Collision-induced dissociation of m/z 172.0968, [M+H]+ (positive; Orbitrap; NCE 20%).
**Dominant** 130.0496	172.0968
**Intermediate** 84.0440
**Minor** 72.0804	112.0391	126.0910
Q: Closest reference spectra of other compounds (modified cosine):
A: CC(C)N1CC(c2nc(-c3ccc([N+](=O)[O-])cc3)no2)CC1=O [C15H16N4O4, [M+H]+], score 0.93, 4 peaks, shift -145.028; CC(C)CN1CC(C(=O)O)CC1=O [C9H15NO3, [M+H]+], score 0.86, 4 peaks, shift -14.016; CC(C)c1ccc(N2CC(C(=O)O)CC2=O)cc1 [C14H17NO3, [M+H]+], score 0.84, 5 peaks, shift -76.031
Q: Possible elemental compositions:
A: C8H13NO3 (-0.1 ppm)
Q: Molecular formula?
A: C8H13NO3
Q: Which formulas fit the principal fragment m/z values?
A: 130.0496 C5H8NO3+; 84.0440 C4H6NO+
